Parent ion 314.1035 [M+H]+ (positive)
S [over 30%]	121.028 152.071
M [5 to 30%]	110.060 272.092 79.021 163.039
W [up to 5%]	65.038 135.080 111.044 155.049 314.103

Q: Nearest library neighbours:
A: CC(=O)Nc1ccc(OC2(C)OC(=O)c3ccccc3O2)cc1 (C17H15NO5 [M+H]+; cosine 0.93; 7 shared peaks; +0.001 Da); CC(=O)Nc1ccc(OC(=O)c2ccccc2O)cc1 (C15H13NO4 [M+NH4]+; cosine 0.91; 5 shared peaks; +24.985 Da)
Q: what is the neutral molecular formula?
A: C17H15NO5
Q: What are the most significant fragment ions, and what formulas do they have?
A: 272.092 C15H14NO4+; 163.039 C9H7O3+; 152.071 C8H10NO2+; 121.028 C7H5O2+; 110.060 C6H8NO+; 65.038 C5H5+
Q: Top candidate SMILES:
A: CC(=O)Nc1ccc(OC(=O)c2ccccc2OC(C)=O)cc1
Q: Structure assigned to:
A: Benorilate
Q: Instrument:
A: Orbitrap ID-X
Q: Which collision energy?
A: NCE 15/20/60 merged
